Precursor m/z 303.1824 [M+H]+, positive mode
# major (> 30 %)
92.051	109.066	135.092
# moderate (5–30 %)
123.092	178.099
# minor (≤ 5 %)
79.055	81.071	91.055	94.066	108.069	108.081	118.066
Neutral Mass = 302.1743
Formula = C16H22N4O2
Smiles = c1cc(C(C)NC(=O)NCc2cccnc2N(C)C)oc1C
Instrument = Bruker timsTOF Pro 2
Collision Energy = 40 eV
Ccs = 175.9
